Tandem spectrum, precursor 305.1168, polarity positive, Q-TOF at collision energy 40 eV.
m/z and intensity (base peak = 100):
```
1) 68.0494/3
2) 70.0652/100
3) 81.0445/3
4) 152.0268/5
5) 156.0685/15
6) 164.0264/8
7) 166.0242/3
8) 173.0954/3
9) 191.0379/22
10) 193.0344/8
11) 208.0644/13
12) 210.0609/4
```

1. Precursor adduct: [M+H]+
2. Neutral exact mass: 304.1091
3. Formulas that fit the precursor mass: C15H17ClN4O (+1.4 ppm), C7H15F3N6O4 (-3.8 ppm), C9H19ClF2N4O3 (-6.1 ppm), C8H14ClFN10 (+6.5 ppm); 53 CHNOPSFCl formulas within 10 ppm
4. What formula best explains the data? C15H17ClN4O
5. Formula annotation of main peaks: 191.0379 C10H8ClN2+; 156.0685 C10H8N2+; 70.0652 C4H8N+
6. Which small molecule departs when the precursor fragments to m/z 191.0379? C5H10N2O
7. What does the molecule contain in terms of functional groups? amide, secondary amine, benzene ring, pyrrolidine, pyrazole, aryl chloride
8. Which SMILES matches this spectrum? Cc1c(NC(=O)C2CCCN2)cnn1-c1cccc(Cl)c1
